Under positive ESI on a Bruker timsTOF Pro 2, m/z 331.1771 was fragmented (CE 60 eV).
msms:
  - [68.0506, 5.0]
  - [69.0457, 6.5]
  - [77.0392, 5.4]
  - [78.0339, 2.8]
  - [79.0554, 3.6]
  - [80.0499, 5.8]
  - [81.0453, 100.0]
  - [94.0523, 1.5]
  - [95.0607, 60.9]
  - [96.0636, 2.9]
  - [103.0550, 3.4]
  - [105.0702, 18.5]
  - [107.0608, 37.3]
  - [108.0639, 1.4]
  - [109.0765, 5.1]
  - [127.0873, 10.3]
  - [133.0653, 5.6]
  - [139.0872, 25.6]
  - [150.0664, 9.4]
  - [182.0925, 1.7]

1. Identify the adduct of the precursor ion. [M+H]+
2. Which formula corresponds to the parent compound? C17H22N4O3
3. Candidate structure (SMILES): C1(NC(=O)NCc2cnn(CCOC)c2)COc2ccccc2C1
4. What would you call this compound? 1-(3,4-dihydro-2H-1-benzopyran-3-yl)-3-{[1-(2-methoxyethyl)-1H-pyrazol-4-yl]methyl}urea
